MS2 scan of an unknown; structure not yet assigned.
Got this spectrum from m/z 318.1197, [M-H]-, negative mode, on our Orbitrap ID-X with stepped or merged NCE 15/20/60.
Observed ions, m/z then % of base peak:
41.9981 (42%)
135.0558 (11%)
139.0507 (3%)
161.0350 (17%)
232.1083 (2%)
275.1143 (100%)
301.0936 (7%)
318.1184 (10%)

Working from [M-H]-: M = 318.1197 + 1.0073 = 319.1270 Da.
Searched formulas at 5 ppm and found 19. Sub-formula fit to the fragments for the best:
C9H18ClN9O2 -0.7 ppm, 91%
C12H19F2N5OS -2.7 ppm, 88%
C14H17N5O4 -3.4 ppm, 100%
The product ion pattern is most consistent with C14H17N5O4 (mass error -3.4 ppm, RDBE 9).
Proposed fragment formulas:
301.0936 C14H13N4O4-, loss of ammonia (H3N)
275.1143 C13H15N4O3-, loss of isocyanic acid (CHNO)
161.0350 C8H5N2O2-, loss of C6H11N3O2
135.0558 C7H7N2O-, loss of C7H9N3O3
41.9981 CNO-, loss of C13H16N4O3; cyanate
Fragment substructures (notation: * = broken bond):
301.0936 *C(=O)NC(=O)c1cccc(NC(=O)CN2CCCNC2=O)c1
275.1143 *NC(=O)c1cccc(NC(=O)CN2CCCNC2=O)c1
161.0350 *c1cccc(C(=O)NC(N)=O)c1
135.0558 *NC(=O)c1cccc(N*)c1
Output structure NC(=O)NC(=O)c1cccc(NC(=O)CN2CCCNC2=O)c1, formula C14H17N5O4.
